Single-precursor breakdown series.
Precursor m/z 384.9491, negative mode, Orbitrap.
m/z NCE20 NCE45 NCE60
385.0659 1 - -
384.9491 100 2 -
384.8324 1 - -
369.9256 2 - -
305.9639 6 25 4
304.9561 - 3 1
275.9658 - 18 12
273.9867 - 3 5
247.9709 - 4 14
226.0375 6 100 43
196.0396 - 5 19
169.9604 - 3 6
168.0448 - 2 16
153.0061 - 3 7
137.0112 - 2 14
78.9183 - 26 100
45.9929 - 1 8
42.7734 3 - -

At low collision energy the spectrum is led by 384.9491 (C13H10BrN2O5S-); at high energy, 78.9183 (Br-) takes over.
Question: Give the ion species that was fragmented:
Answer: [M-H]-
Question: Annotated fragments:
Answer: 137.0112 C6H3NO3-, 78.9183 Br-
Question: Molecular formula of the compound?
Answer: C13H11BrN2O5S
Question: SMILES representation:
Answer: c1([N+](=O)[O-])cc(S(=O)(=O)Nc2ccc(Br)cc2)ccc1OC
